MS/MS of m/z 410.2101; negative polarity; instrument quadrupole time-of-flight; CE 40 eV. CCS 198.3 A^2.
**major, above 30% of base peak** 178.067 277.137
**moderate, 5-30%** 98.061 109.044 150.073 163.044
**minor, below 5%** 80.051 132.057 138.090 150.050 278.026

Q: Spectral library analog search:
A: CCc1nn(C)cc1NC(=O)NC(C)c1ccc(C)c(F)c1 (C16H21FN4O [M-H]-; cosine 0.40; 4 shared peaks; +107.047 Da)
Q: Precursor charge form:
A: [M+HCOO]-
Q: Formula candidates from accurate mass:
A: C19H28FN3O3 (+1.2 ppm), C14H32ClN7S (-2.6 ppm), C19H28F5N (-6.3 ppm); 35 CHNOPSFCl formulas within 10 ppm
Q: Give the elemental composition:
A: C19H28FN3O3
Q: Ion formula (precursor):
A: C20H29FN3O5-
Q: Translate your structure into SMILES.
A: N(C(=O)N1CCCC(O)(CC(=O)N(C)C)C1)C(C)c1ccc(C)c(F)c1
